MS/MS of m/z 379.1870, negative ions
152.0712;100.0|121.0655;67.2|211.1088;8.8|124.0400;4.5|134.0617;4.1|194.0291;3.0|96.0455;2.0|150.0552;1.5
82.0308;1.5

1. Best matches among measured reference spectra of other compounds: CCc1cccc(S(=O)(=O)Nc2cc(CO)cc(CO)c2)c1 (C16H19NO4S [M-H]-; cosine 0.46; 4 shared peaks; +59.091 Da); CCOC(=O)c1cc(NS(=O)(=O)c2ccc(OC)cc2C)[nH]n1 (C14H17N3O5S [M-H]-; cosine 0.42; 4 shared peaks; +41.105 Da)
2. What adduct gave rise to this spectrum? [M+HCOO]-
3. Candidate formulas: C18H26N2O4 (-1.4 ppm), C11H23FN8O3 (+3.2 ppm), C18H29ClF2O (+3.9 ppm), C15H27FN2O5 (-4.8 ppm), C11H26ClF3N6 (+8.5 ppm); 28 CHNOPSFCl formulas within 10 ppm
4. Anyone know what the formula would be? C18H26N2O4
5. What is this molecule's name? 2-{1-[3-(2,6-dimethylphenoxy)propanoyl]-3-hydroxypiperidin-3-yl}acetamide
6. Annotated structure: NC(=O)CC1(O)CCCN(C(=O)CCOc2c(C)cccc2C)C1
7. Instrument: Bruker timsTOF Pro 2
8. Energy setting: 40 eV
9. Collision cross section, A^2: 191.9
